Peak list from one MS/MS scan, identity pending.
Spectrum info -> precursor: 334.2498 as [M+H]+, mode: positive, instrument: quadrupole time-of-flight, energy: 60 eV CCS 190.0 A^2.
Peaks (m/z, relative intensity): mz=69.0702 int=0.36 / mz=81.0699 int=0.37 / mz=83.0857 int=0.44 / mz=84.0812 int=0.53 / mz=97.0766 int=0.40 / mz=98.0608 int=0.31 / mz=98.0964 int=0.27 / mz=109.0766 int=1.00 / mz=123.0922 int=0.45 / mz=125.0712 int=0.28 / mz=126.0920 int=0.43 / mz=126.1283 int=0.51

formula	C19H31N3O2
name	3-tert-butyl-1-[(2S,3S)-2-(1,5-dimethyl-1H-pyrazol-4-yl)oxolane-3-carbonyl]piperidine
smiles	Cc1c(C2OCCC2C(=O)N2CCCC(C(C)(C)C)C2)cnn1C
